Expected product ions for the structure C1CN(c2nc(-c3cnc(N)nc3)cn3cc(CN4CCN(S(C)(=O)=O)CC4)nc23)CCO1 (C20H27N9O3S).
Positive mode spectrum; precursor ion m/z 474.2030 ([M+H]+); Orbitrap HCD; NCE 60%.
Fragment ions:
s, above 30% of base peak: 265.1079,310.1419,266.1154,253.1091,254.1153,239.1043,252.1115,282.1106
